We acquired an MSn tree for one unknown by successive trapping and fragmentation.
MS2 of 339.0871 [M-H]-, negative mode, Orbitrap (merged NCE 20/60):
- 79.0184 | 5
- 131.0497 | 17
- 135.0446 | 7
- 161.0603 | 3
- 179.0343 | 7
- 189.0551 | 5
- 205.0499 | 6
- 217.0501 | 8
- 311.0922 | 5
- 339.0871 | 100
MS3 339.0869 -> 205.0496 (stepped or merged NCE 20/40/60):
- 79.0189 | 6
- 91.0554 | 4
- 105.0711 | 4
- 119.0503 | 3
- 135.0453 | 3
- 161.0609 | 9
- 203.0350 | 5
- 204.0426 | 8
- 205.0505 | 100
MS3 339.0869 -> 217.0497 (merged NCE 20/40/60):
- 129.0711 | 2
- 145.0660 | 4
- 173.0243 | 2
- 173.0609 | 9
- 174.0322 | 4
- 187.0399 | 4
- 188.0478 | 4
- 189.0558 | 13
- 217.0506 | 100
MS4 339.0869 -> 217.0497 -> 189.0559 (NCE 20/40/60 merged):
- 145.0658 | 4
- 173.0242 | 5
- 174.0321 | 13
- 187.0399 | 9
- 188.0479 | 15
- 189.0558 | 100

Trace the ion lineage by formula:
C19H15O6- -(C8H6O2)-> C11H9O4-
C19H15O6- -(C7H6O2)-> C12H9O4- -(CO)-> C11H9O3-
Deduce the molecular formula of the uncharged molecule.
C19H16O6
What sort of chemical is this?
Homoisoflavonoids
Classification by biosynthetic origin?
Polyketides; Chromanes
Candidate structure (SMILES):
c12occ(Cc3ccc4c(c3)OCO4)c(=O)c1c(O)c(C)c(O)c2C
Which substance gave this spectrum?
Methylophiopogonone A
